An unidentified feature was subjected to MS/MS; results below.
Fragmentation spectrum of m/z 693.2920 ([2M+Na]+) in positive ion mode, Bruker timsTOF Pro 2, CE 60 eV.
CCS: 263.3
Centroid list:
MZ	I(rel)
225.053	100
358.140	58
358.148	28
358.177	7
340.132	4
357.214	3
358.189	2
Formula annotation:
C21H21NO3
Functional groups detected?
carboxylic acid; amide; benzene ring
Proposed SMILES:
c1ccc2c(c1)CC(CC(=O)Nc1ccc3c(c1)CCC3)(C(=O)O)C2
Exam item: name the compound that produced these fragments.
2-{[(2,3-dihydro-1H-inden-5-yl)carbamoyl]methyl}-2,3-dihydro-1H-indene-2-carboxylic acid
